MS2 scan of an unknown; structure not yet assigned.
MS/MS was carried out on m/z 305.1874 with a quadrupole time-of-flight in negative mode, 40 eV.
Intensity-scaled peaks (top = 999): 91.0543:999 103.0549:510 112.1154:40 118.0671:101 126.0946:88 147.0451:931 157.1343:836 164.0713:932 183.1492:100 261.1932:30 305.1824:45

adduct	[M-H]-
formula	C17H26N2O3
smiles	CNC(CC(C)(C)C)C(=O)NC(Cc1ccccc1)C(=O)O
